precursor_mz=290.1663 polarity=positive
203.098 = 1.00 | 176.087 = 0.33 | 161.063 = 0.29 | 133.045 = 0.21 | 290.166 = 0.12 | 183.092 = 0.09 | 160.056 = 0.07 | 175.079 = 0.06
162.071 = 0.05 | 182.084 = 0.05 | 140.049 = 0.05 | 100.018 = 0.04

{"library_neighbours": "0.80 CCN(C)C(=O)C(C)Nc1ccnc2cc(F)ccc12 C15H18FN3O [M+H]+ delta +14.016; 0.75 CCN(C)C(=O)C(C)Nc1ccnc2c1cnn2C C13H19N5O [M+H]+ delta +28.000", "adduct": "[M+H]+", "candidate_formulas": "C16H20FN3O (-0.1 ppm), C18H24ClN (-2.4 ppm), C13H21F2N3O2 (-4.0 ppm); 6 CHNOPSFCl formulas within 5 ppm", "formula": "C16H20FN3O", "precursor_ion": "C16H21FN3O+", "smiles": "N(C)(CC)C(=O)C(C)Nc1cc(C)nc2ccc(F)cc12", "instrument": "Orbitrap ID-X, MSn scans merged into one pseudo-MS2", "collision_energy": "NCE 20/40/45/60 merged"}
